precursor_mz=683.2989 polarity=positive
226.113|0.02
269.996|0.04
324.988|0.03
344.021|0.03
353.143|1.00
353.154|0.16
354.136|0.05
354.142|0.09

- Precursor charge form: [2M+Na]+
- Determine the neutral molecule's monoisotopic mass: 330.1544
- What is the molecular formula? C19H20F2N2O
- For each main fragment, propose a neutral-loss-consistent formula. 353.143 C19H20F2N2NaO+
- Write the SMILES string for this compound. c1(C(=O)N2CCCCC2)ccccc1NCc1cc(F)cc(F)c1
- Instrument: Bruker timsTOF Pro 2
- Energy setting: 60 eV
- CCS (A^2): 251.9
